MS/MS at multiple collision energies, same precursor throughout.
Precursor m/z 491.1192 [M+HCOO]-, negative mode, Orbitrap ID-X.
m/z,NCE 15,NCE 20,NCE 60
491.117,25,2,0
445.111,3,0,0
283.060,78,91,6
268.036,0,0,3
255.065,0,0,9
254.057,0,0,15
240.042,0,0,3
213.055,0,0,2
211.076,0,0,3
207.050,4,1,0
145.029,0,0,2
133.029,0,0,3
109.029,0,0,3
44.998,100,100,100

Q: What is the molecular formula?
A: C22H22O10
Q: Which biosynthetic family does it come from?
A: Shikimates and Phenylpropanoids > Isoflavonoids
Q: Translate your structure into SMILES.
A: c12cc3c(cc1OC1c4ccc(OC5OC(CO)C(O)C(O)C5O)cc4OCC21)OCO3
Q: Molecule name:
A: Trifolirhizin
